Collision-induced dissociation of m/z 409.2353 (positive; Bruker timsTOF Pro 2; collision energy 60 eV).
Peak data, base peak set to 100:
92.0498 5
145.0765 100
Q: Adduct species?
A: [M+H]+
Q: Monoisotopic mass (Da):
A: 408.2274
Q: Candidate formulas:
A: C22H28N6O2 (+1.6 ppm), C14H29F5N6O2 (+2.0 ppm), C23H37O2PS (+6.9 ppm), C16H33FN6O3S (-9.5 ppm); 68 CHNOPSFCl formulas within 10 ppm
Q: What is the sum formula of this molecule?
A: C22H28N6O2
Q: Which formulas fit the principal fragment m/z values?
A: 145.0765 C9H9N2+
Q: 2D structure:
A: Cc1ccc2ncc(CN3CCCC(n4ncc(N5CCC(O)C5)cc4=O)C3)n2c1
